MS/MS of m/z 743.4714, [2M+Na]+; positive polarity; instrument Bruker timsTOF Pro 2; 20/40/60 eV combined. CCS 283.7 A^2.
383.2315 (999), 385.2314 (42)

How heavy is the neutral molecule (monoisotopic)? 360.2413. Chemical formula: C21H32N2O3. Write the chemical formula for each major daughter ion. 383.2315 C21H32N2NaO3+. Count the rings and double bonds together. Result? 7.
